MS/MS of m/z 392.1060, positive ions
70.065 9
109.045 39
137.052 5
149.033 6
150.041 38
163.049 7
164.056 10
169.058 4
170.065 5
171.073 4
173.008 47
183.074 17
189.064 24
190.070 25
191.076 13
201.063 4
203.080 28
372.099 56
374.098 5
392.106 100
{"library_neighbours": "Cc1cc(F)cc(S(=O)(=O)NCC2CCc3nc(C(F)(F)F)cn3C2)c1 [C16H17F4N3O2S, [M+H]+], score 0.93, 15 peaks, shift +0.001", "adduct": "[M+H]+", "candidate_formulas": "C16H17F4N3O2S (+2.5 ppm), C10H19F2N5O7S (+3.6 ppm), C10H20ClF2N7O3S (-4.5 ppm); 156 CHNOPSFCl formulas within 10 ppm", "formula": "C16H17F4N3O2S", "fragments": "374.098 C16H16F4N3OS+; 372.099 C16H17F3N3O2S+; 191.076 C11H13NS+; 173.008 C7H6FO2S+; 171.073 C8H9F2N2+; 149.033 C5H4F3N2+; 109.045 C7H6F+; 70.065 C4H8N+", "rdbe": "8", "smiles": "Cc1ccc(S(=O)(=O)NCC2CCc3nc(C(F)(F)F)cn3C2)cc1F", "instrument": "Bruker timsTOF Pro 2", "collision_energy": "40 eV", "ccs": "182.9"}
